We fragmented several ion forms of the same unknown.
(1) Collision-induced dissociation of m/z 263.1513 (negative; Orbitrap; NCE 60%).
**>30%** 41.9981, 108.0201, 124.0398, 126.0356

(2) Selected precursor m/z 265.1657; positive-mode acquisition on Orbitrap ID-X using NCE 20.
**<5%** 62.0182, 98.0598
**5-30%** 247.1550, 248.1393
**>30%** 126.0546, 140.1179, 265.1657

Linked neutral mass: 264.1586 from 263.1513 as [M-H]-; 264.1584 from 265.1657 as [M+H]+
Determine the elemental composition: C13H20N4O2
Formula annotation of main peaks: from the [M+H]+ precursor, 248.1393 C13H18N3O2+, 247.1550 C13H19N4O+, 140.1179 C7H14N3+, 126.0546 C6H8NO2+, 98.0598 C5H8NO+
What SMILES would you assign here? CC(C)Cn1cc(NC(=O)C2CCNC(=O)C2)cn1
